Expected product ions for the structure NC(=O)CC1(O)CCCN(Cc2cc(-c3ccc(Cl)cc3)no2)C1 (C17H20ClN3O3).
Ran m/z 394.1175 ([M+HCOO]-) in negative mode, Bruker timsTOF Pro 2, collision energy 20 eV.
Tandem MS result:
# MAJOR (30-100%)
192.0217 [C10H7ClNO-] 289.0757 [C15H14ClN2O2-] 348.1118 [C17H19ClN3O3-]
# MODERATE (5-30%)
219.0325 [C11H8ClN2O-]
CCS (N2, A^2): 190.9
